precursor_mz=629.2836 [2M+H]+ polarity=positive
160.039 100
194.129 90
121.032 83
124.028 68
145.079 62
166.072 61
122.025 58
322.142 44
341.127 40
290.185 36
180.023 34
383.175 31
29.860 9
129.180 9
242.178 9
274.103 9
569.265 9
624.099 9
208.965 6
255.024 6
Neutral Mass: 314.1379
Formula: C16H18N4O3
Smiles: Cc1noc(C23CCCC2CN(C(=O)c2ccc(O)nc2)C3)n1
Name: 5-[(3aR,6aR)-3a-(3-methyl-1,2,4-oxadiazol-5-yl)-octahydrocyclopenta[c]pyrrole-2-carbonyl]pyridin-2-ol
Instrument: Bruker timsTOF Pro 2
Collision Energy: 60 eV
Ccs: 240.8
